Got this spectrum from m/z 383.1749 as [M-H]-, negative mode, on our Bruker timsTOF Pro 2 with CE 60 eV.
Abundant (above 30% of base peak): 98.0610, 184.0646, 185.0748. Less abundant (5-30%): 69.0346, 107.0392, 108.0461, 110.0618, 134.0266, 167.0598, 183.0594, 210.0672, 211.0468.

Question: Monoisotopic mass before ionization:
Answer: 384.1798
Question: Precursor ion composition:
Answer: C20H23N4O4-
Question: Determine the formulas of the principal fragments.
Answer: 185.0748 C11H9N2O-; 183.0594 C11H7N2O-; 110.0618 C6H8NO-; 108.0461 C6H6NO-; 98.0610 C5H8NO-; 69.0346 C4H5O-
Question: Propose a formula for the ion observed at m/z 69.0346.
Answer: C4H5O-
Question: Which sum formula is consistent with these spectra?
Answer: C20H24N4O4
Question: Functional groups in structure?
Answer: amide, methoxy, aniline nitrogen, benzene ring, pyridine
Question: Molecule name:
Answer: N-[(4-carbamoyloxan-4-yl)methyl]-2-[(2-methoxyphenyl)amino]pyridine-3-carboxamide
Question: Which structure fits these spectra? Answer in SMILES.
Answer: COc1ccccc1Nc1ncccc1C(=O)NCC1(C(N)=O)CCOCC1
